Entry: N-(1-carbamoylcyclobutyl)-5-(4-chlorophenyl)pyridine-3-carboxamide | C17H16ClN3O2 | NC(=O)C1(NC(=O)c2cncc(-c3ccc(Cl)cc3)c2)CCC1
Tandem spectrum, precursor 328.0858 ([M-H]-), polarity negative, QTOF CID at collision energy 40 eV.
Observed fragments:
{300.055, 192};{282.045, 419};{257.049, 250};{255.033, 47};{242.025, 554};{231.033, 217};{230.038, 282};{221.072, 63};{213.022, 63};{188.027, 999};{111.020, 246};{96.045, 40}
Collision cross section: 183.5
